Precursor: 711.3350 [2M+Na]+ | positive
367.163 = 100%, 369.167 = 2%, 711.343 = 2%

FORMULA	C19H24N2O4
PRECURSOR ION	C38H48N4NaO8+
FRAGMENTS	367.163 C19H24N2NaO4+
INSTRUMENT	Bruker timsTOF Pro 2
COLLISION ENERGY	20/40/60 eV combined
CCS	266.3
